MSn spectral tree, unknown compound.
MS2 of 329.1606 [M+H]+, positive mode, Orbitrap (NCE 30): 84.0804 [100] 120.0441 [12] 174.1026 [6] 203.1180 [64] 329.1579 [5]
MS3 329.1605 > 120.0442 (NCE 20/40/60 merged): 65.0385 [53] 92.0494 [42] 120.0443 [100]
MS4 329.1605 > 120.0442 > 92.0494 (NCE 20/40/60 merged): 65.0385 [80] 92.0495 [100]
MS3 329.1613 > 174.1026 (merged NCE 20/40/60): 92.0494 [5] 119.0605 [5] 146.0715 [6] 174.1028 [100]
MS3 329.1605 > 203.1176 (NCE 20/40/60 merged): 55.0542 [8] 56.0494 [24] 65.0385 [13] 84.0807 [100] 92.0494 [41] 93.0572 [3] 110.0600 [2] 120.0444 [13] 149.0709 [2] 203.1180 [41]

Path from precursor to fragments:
C17H21N4O3+ -(C10H15N3O2)-> C7H6NO+ -(CO)-> C6H6N+
C17H21N4O3+ -(C7H9NO3)-> C10H12N3+
C17H21N4O3+ -(C5H6N2O2)-> C12H15N2O+
Neutral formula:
C17H20N4O3
Structure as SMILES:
COc1nccnc1OC1CCCN(C(=O)Cc2cccnc2)C1
